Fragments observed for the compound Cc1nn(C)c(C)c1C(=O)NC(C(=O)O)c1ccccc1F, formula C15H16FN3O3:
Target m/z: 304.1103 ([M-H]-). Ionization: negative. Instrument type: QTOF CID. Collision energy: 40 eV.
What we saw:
mz_values = [95.030, 102.032, 102.035, 107.061, 109.075, 118.028, 199.023, 213.104, 224.080]
intensity_values = [0.917, 0.523, 0.369, 0.179, 0.426, 1.000, 0.032, 0.197, 0.144]
Ion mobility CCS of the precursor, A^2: 245.3
